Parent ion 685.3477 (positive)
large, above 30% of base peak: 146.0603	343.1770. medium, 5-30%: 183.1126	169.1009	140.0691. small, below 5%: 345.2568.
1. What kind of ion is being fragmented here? [2M+H]+
2. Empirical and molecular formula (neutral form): C18H22N4O3
3. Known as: 1-{1-[(3-cyano-4-methoxyphenyl)methyl]azetidin-3-yl}-N-methyl-5-oxopyrrolidine-3-carboxamide
4. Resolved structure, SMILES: CNC(=O)C1CC(=O)N(C2CN(Cc3ccc(OC)c(C#N)c3)C2)C1
5. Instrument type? Bruker timsTOF Pro 2
6. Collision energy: 60 eV
7. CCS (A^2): 268.6
